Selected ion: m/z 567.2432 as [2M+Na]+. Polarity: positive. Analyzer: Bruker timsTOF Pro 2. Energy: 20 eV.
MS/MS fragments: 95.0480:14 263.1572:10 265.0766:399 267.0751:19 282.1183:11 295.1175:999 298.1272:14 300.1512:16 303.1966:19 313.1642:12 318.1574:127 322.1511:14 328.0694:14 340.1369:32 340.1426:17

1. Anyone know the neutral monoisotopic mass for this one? 272.1273
2. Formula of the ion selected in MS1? C28H32N8NaO4+
3. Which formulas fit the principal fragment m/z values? 295.1175 C14H16N4NaO2+
4. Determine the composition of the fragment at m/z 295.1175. C14H16N4NaO2+
5. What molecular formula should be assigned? C14H16N4O2
6. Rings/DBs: 9
7. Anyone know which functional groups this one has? phenol; urea; benzene ring; pyrazole
8. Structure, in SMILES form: Cn1cc(NC(=O)NC2CCc3c(O)cccc32)cn1
